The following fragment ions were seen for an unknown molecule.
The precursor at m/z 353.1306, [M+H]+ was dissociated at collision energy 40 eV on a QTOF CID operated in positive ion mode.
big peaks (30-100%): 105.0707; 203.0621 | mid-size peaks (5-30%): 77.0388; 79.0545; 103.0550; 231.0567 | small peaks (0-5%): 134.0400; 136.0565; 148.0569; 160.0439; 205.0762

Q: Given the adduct [M+H]+, what is the neutral mass? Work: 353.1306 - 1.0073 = 352.1233 Da.
91 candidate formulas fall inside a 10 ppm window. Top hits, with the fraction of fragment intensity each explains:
C20H17FN2O3 +2.8 ppm, 100%
C20H20N2O2S -3.5 ppm, 100%
C10H15F3N8O3 +4.0 ppm, 100%
C18H14F2N6 -4.2 ppm, 100%
Tied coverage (C20H17FN2O3 / C18H14F2N6). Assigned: C20H17FN2O3 | +2.8 ppm | RDBE 13
Top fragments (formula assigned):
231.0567 C12H8FN2O2+, loss of C8H10O
203.0621 C11H8FN2O+, loss of C9H10O2
160.0439 C9H5FN2+, loss of C11H13O3
79.0545 C6H7+, loss of C14H11FN2O3
77.0388 C6H5+, loss of C14H13FN2O3; phenyl
So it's c1(C(=O)OCCc2ccccc2)nn(-c2ccccc2F)c(C)cc1=O, which fits C20H17FN2O3.
